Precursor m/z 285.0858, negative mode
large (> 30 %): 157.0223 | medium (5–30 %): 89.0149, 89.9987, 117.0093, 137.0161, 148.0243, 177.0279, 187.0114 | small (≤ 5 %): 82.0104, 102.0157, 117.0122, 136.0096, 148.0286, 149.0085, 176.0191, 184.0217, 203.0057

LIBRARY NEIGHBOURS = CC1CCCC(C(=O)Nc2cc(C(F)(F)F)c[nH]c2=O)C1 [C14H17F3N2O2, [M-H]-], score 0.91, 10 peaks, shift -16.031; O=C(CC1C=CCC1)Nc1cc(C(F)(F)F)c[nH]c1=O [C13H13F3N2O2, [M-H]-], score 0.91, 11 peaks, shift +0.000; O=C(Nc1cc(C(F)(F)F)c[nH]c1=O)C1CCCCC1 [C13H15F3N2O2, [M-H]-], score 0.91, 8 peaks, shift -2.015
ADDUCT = [M-H]-
FORMULA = C13H13F3N2O2
FRAGMENTS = 177.0279 C6H4F3N2O-, 157.0223 C6H3F2N2O-, 137.0161 C6H2FN2O-, 89.9987 C5NO-, 89.0149 C5HN2-
SMILES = O=C(Nc1cc(C(F)(F)F)c[nH]c1=O)C1CC=CCC1
INSTRUMENT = Bruker timsTOF Pro 2
COLLISION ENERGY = 60 eV
CCS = 163.9
